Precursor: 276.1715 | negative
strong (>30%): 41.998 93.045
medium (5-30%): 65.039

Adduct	[M-H]-
Formula	C15H23N3O2
Precursor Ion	C15H22N3O2-
Fragments	93.045 C5H5N2-, 65.039 C5H5-, 41.998 CNO-
Smiles	Cc1nnccc1C(=O)NC1(CO)CCCCCCC1
Instrument	Orbitrap ID-X
Collision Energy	NCE 60%
